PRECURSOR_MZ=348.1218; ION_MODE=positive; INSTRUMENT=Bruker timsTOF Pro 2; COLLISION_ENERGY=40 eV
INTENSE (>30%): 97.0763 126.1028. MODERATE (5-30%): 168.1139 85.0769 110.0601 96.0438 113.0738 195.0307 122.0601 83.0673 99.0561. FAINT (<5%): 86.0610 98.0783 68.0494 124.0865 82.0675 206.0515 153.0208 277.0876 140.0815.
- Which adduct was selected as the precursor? [M+H]+
- Monoisotopic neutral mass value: 347.1149
- Formula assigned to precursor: C16H19ClN5O2+
- MS2 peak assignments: 168.1139 C8H14N3O+; 126.1028 C6H12N3+; 97.0763 C5H9N2+
- Label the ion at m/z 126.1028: C6H12N3+
- The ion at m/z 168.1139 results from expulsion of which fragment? C8H5ClN2O
- Best-fit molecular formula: C16H18ClN5O2
- Calculate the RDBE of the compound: 10
- What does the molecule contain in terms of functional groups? lactam, secondary amine, tertiary amine, benzene ring, aryl chloride
- Putative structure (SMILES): c1(CN2CCNC(=O)CC23CNC3)nc(-c2cccc(Cl)c2)no1
